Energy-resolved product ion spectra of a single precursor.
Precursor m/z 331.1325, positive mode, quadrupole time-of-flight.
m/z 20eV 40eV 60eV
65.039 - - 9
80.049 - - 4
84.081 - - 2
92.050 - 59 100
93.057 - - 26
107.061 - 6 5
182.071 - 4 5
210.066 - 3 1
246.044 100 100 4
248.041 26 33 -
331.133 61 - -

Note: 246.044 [C12H9ClN3O+] is the top peak at low CE, replaced by 92.050 [C6H6N+] once the energy is high.
1. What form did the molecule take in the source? [M+H]+
2. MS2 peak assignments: 246.044 C12H9ClN3O+, 92.050 C6H6N+
3. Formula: C17H19ClN4O
4. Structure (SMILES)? O=C(c1cnc(NCc2cccnc2)c(Cl)c1)N1CCCCC1
